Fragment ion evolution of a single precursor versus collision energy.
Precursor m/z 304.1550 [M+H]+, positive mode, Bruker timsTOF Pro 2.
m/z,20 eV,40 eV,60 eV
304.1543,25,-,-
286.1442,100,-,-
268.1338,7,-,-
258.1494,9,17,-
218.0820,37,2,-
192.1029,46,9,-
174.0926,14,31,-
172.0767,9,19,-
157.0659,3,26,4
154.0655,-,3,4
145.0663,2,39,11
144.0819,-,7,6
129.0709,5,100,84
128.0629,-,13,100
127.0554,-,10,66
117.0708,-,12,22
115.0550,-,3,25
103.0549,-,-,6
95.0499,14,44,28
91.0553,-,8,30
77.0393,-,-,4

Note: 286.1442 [C17H20NO3+] is the top peak at low CE, replaced by 128.0629 [C10H8+] once the energy is high.
fragments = 286.1442 C17H20NO3+; 258.1494 C16H20NO2+; 218.0820 C12H12NO3+; 192.1029 C11H14NO2+; 174.0926 C11H12NO+; 172.0767 C11H10NO+; 157.0659 C11H9O+; 145.0663 C10H9O+
formula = C17H21NO4
smiles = O=C(O)C1CN(C(=O)C2(O)CCCC2)CC1c1ccccc1
